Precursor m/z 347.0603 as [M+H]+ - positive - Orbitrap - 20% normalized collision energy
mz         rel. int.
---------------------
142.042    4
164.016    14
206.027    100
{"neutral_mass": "346.0543", "formula": "C17H15ClN2O2S", "smiles": "CN(C(=O)CC1Sc2ccccc2NC1=O)c1ccc(Cl)cc1", "name": "N-(4-chlorophenyl)-N-methyl-2-(3-oxo-3,4-dihydro-2H-1,4-benzothiazin-2-yl)acetamide"}
